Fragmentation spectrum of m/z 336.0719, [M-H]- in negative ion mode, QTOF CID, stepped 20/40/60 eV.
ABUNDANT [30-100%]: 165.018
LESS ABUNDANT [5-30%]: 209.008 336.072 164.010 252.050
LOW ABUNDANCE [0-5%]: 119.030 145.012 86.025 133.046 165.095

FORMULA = C16H16FNO4S
FRAGMENTS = 252.050 C12H11FNO2S-; 165.018 C9H6FS-; 164.010 C9H5FS-; 145.012 C9H5S-
SMILES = C(C(=O)O)C1CN(C(=O)c2sc3ccc(F)cc3c2C)CCO1
NAME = 2-[4-(5-fluoro-3-methyl-1-benzothiophene-2-carbonyl)morpholin-2-yl]acetic acid
